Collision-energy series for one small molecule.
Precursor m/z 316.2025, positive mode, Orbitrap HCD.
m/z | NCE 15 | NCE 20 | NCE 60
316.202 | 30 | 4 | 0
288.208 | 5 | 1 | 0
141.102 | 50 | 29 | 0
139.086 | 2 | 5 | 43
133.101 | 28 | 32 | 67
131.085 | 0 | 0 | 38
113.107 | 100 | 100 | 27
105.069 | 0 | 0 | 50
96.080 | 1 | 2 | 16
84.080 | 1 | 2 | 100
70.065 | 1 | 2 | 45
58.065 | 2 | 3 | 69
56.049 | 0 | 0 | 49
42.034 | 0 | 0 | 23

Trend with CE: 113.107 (C6H13N2+) dominant early, 84.080 (C5H10N+) dominant late.
Question: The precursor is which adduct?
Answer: [M+H]+
Question: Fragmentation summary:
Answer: 141.102 C7H13N2O+; 139.086 C7H11N2O+; 133.101 C10H13+; 131.085 C10H11+; 113.107 C6H13N2+; 105.069 C8H9+; 96.080 C6H10N+; 84.080 C5H10N+
Question: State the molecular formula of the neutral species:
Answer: C18H25N3O2
Question: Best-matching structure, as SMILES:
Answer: Cc1cccc(C)c1CCNC(=O)N1CCN(C2CC2)C(=O)C1
